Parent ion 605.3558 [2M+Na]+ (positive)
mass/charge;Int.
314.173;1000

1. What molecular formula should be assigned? C17H25NO3
2. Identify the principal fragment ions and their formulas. 314.173 C17H25NNaO3+
3. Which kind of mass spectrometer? Bruker timsTOF Pro 2
4. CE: 60 eV
5. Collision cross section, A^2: 244.8
